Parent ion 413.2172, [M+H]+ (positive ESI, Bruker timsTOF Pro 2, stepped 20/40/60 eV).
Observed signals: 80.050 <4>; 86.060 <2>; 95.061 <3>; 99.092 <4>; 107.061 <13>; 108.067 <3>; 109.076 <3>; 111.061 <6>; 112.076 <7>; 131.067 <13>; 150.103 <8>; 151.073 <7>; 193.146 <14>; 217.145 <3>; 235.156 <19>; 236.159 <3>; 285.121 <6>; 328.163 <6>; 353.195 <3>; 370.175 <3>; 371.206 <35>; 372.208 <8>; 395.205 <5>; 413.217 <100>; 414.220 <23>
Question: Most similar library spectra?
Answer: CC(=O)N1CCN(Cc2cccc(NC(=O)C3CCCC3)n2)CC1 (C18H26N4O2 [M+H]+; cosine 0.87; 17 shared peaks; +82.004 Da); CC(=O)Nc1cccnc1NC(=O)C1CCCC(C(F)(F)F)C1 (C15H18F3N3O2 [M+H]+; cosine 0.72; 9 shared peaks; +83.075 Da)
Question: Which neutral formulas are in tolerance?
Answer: C20H27F3N4O2 (+3.2 ppm), C14H30ClFN8O3 (-3.4 ppm), C16H34Cl2N6O2 (-5.1 ppm); 91 CHNOPSFCl formulas within 10 ppm
Question: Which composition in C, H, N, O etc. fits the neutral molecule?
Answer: C20H27F3N4O2
Question: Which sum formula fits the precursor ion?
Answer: C20H28F3N4O2+
Question: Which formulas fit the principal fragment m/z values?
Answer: 371.206 C18H26F3N4O+, 235.156 C12H19N4O+, 131.067 C7H9F2+, 112.076 C6H10NO+, 107.061 C6H7N2+
Question: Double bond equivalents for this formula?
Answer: 8
Question: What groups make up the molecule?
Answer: amide; tertiary amine; pyridine; piperazine; trifluoromethyl
Question: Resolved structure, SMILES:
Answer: CC(=O)N1CCN(Cc2cccc(NC(=O)C3CCCC(C(F)(F)F)C3)n2)CC1
Question: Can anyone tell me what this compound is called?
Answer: N-{6-[(4-acetylpiperazin-1-yl)methyl]pyridin-2-yl}-3-(trifluoromethyl)cyclohexane-1-carboxamide
